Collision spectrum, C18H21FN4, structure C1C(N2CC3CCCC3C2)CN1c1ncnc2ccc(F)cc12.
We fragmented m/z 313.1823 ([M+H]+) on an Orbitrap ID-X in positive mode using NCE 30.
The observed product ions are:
#m/z (Th)	Relative intensity	assignment
112.1119	2	C7H14N+
124.1120	77	C8H14N+
136.1120	10	C9H14N+
138.1276	7	C9H16N+
150.1276	39	C10H16N+
151.1230	2	C9H15N2+
165.1387	10	C10H17N2+
176.0619	100	C9H7FN3+
190.0775	4	C10H9FN3+
202.0775	46	C11H9FN3+
204.0932	25	C11H11FN3+
271.1481	12	C16H18FN3+
313.1822	67	C18H22FN4+
